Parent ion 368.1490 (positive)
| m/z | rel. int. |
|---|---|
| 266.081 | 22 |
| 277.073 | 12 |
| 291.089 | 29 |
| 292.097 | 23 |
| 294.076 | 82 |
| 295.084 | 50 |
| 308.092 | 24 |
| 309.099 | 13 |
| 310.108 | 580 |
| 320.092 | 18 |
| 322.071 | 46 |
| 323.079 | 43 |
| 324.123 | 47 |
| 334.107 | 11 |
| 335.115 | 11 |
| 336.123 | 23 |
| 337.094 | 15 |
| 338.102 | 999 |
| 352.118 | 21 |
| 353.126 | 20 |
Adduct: [M+H]+
Formula: C21H21NO5
Precursor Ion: C21H22NO5+
Groups: methoxy; benzene ring; pyridine
Name: Oxypalmatine
Smiles: COc1cc2c(cc1OC)-c1cc3ccc(OC)c(OC)c3c(=O)n1CC2
Main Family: Menispermaceae
Instrument: Orbitrap ID-X
Collision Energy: NCE 60%
